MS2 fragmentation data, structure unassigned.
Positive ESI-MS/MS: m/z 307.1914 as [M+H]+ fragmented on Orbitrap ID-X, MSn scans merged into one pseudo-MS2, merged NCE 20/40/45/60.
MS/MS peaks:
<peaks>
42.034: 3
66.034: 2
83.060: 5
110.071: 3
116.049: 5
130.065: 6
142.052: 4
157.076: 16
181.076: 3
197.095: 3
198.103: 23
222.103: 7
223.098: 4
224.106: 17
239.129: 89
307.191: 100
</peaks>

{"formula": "C19H22N4", "groups": "benzene ring; pyrazole; pyrimidine", "smiles": "Cc1cc(NC2CCCC2)n2nc(C)c(-c3ccccc3)c2n1"}
